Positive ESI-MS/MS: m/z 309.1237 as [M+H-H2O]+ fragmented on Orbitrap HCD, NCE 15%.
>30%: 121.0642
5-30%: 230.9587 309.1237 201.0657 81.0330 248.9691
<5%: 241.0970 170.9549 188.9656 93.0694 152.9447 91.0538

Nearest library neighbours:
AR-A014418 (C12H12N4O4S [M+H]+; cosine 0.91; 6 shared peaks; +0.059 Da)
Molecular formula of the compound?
C18H18N2O4
Suggested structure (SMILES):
CC(O)(CNC(=O)c1cc(-c2ccccc2)on1)Cc1ccco1
